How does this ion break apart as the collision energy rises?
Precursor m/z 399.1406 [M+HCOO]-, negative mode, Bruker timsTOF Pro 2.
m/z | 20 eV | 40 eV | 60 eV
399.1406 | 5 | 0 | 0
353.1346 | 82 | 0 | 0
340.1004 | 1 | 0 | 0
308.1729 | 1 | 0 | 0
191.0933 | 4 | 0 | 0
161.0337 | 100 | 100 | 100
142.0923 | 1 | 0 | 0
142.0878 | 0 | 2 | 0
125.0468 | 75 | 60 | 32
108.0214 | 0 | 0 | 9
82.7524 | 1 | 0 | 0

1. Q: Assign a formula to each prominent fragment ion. 353.1346 C15H16F3N6O-; 161.0337 C6H4F3N2-; 125.0468 C4H5N4O-
2. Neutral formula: C15H17F3N6O
3. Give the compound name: 5-amino-1-{1-[2-(trifluoromethyl)pyridin-4-yl]piperidin-4-yl}-1H-imidazole-4-carboxamide
4. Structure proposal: NC(=O)c1ncn(C2CCN(c3ccnc(C(F)(F)F)c3)CC2)c1N
